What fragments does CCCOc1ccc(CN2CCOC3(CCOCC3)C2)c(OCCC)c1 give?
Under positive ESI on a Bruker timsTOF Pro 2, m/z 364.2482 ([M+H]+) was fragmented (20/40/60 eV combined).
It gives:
95.050 4
107.050 4
123.045 79
137.060 5
165.091 26
207.139 100
